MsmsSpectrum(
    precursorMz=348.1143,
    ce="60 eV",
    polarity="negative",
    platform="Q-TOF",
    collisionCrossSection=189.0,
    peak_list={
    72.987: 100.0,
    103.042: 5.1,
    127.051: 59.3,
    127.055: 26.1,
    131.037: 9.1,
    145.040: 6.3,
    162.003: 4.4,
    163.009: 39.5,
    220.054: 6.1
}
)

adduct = [M-H]-
neutral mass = 349.1209
formula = C15H19N5O3S
groups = amide, methoxy, urea, benzene ring
smiles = CCNC(=O)CNC(=O)Nc1nnc(Cc2cccc(OC)c2)s1
